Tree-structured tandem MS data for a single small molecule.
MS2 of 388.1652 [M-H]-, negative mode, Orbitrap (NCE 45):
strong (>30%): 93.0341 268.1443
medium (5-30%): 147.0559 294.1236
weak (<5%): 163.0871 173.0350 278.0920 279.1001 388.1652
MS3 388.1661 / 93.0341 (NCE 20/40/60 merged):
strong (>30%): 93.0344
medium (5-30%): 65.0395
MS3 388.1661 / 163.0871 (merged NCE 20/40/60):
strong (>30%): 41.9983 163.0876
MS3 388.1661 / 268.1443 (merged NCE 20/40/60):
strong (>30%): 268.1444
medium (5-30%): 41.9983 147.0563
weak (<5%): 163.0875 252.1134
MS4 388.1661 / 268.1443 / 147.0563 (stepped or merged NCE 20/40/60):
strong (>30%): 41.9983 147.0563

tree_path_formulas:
C23H22N3O3-, minus C17H17N3O2 gives C6H5O-
C23H22N3O3-, minus C14H11NO2 gives C9H11N2O-
C23H22N3O3-, minus C7H4O2 gives C16H18N3O-, minus C8H11N gives C8H7N2O-
Formula	C23H23N3O3
Class	Anilides
Smiles	CN(C)c1cccc(C(=O)Nc2ccc(C)c(NC(=O)c3ccc(O)cc3)c2)c1
